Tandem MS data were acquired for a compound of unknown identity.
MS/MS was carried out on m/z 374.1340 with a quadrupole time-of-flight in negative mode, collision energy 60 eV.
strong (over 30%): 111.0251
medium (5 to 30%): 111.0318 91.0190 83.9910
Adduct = [M-H]-
Formula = C19H22FN3O2S
Smiles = O=C(NC(c1nccs1)C1CC1)N1CCC(Oc2ccc(F)cc2)CC1
